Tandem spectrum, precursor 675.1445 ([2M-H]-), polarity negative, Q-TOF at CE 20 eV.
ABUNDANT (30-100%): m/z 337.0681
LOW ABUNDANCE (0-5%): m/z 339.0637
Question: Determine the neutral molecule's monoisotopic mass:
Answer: 338.0759
Question: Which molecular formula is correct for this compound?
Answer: C15H18N2O3S2
Question: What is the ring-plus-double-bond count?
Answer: 8
